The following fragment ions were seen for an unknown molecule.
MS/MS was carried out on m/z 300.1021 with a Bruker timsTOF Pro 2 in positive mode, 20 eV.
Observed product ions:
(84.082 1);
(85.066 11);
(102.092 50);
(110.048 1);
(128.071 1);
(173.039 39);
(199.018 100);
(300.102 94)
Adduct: [M+H]+
Formula: C12H17N3O4S
Smiles: CS(=O)(=O)c1ccc(NC(=O)NCC2CCCO2)cn1
